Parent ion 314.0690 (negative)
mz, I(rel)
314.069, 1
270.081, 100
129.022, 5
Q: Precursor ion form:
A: [M-H]-
Q: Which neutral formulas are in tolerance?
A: C14H18FNO2S2 (-0.1 ppm), C16H14ClN3O2 (-3.7 ppm), C12H9F4N5O (+6.2 ppm); 53 CHNOPSFCl formulas within 10 ppm
Q: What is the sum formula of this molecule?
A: C16H14ClN3O2
Q: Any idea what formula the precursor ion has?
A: C16H13ClN3O2-
Q: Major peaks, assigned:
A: 270.081 C15H13ClN3-; 129.022 C5H6ClN2-
Q: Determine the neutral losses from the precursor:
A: CO2 (carbon dioxide) to 270.081
Q: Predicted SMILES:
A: Cc1nn(Cc2cc(C(=O)O)c3ccccc3n2)c(C)c1Cl
Q: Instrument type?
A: Bruker timsTOF Pro 2
Q: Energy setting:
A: 20 eV
Q: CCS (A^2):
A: 191.5
